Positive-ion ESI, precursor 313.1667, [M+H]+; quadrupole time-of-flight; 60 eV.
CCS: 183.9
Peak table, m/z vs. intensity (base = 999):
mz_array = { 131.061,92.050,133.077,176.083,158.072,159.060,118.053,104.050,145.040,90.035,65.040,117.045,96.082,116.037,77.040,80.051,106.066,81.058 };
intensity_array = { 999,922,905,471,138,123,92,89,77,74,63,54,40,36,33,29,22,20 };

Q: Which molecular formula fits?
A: C17H20N4O2
Q: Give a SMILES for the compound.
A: Cc1noc(C)c1C(C)(C)NC(=O)c1ccc2c(c1)ncn2C
